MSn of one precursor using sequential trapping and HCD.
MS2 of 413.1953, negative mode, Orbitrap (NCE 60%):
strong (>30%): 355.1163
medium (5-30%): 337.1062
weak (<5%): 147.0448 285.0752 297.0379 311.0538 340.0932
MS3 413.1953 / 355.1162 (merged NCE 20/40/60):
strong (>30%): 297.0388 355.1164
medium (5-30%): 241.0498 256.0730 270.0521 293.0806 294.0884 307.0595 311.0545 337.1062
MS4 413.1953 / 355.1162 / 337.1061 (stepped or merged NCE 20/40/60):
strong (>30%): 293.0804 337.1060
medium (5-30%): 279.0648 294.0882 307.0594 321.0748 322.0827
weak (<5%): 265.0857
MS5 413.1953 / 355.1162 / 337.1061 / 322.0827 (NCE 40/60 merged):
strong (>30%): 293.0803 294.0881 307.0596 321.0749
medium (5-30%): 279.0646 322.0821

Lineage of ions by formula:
C24H29O6-, minus C4H10 gives C20H19O6-, minus H2O gives C20H17O5-, minus CH3 gives C19H14O5-
- Anyone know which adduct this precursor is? [M-H]-
- Composition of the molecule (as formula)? C24H30O6
- What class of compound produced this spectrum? Benzopyrans / 1-benzopyrans
- Natural-product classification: Polyketides; Phloroglucinols; Dimeric phloroglucinols
- Give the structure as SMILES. CC(C)C(=O)c1c(O)cc(O)c2c1OC1=C(C(=O)C(C)(C)C(=O)C1(C)C)C2C(C)C
- Compound: Myrtucommulone B
